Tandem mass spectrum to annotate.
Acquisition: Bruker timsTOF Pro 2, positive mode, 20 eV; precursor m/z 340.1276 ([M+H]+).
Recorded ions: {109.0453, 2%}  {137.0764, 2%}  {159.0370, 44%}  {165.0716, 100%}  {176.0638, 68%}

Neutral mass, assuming [M+H]+: 340.1276 - 1.0073 = 339.1203 Da.
Taking C16H16F3N3O2 from the 64 candidates at 10 ppm (+2.5 ppm error, RDBE 9).
Sub-formulas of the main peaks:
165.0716 C10H10FO+, loss of C6H7F2N3O
159.0370 C6H5F2N2O+, loss of C10H12FNO
Spectrum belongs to 1-(2,2-difluoroethyl)-N-(8-fluoro-2,3,4,5-tetrahydro-1-benzoxepin-5-yl)-1H-pyrazole-3-carboxamide (C16H16F3N3O2); structure given as O=C(NC1CCCOc2cc(F)ccc21)c1ccn(CC(F)F)n1.
